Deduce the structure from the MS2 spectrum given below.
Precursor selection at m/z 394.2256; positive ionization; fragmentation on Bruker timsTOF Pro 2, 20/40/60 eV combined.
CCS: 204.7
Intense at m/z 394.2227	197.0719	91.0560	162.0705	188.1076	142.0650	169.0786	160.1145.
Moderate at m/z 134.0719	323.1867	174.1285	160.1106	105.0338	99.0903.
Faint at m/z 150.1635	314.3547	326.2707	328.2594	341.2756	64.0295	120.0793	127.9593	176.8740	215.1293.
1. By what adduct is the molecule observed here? [M+H]+
2. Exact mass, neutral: 393.2198
3. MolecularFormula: C19H31N5O2S
4. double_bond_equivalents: 7
5. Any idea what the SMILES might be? CC(C)(C)c1nnc(NC(=O)CN2CCC(CN3CCCCC3=O)CC2)s1
